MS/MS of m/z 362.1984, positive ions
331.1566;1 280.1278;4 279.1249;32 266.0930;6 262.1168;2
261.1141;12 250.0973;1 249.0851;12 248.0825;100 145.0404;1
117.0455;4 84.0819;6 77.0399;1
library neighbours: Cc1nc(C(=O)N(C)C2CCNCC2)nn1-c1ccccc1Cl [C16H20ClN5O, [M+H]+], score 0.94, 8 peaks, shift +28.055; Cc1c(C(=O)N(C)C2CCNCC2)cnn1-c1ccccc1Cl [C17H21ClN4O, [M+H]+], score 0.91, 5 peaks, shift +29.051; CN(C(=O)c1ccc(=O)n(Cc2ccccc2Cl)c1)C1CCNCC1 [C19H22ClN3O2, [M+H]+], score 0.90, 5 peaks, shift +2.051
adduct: [M+H]+
formula: C21H23N5O
fragments: 279.1249 C16H15N4O+, 261.1141 C16H13N4+, 248.0825 C15H10N3O+, 84.0819 C5H10N+
diagnostic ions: 84.0819 = tetrahydropyridinium (piperidine type)
name: N-methyl-1,5-diphenyl-N-(piperidin-4-yl)-1H-1,2,4-triazole-3-carboxamide
smiles: CN(C(=O)c1nc(-c2ccccc2)n(-c2ccccc2)n1)C1CCNCC1
instrument: Bruker timsTOF Pro 2
collision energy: 40 eV
ccs: 198.3
